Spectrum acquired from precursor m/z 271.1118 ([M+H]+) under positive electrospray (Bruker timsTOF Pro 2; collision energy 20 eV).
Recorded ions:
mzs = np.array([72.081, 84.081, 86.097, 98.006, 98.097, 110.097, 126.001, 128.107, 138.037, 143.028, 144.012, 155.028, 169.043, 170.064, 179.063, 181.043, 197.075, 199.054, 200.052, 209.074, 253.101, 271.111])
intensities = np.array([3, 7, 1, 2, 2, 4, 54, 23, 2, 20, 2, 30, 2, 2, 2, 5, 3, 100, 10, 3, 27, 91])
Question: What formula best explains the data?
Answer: C12H18N2O3S
Question: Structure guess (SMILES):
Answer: s1nc(C(=O)N2CC(CO)OC(C)(C)C2)cc1C
